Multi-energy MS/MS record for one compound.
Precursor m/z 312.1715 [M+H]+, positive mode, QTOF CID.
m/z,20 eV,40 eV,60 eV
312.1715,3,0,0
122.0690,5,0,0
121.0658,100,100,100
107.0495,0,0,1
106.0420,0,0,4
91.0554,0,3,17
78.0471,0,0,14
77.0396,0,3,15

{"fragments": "121.0658 C8H9O+; 91.0554 C7H7+; 78.0471 C6H6+; 77.0396 C6H5+", "formula": "C18H21N3O2", "smiles": "COc1ccc(Cn2ccc(NC(=O)C3C4CCCC43)n2)cc1"}
